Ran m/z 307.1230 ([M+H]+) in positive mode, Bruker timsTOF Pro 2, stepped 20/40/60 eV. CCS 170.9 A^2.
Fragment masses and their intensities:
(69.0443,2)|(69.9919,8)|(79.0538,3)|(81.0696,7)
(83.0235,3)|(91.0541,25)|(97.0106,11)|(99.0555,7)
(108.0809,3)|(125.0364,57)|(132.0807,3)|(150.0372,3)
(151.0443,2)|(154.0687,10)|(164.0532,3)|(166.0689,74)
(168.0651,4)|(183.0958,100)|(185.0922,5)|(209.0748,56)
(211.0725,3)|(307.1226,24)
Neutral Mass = 306.1150
Precursor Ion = C14H19N4O2S+
Fragments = 209.0748 C10H13N2OS+, 183.0958 C9H15N2S+, 166.0689 C9H12NS+, 154.0687 C8H12NS+, 97.0106 C5H5S+
Formula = C14H18N4O2S
Rdbe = 8
Groups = urea; thiazole
Smiles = Cc1cc(NC(=O)NCC2CCCc3sc(C)nc32)no1
